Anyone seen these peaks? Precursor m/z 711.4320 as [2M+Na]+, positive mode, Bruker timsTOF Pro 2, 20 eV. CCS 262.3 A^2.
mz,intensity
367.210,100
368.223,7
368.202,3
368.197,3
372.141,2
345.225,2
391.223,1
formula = C19H28N4O2
precursor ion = C38H56N8NaO4+
fragments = 367.210 C19H28N4NaO2+
